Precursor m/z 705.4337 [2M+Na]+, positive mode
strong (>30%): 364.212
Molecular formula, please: C19H27N5O
MS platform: Bruker timsTOF Pro 2
Energy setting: 40 eV
Collision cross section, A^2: 277.4
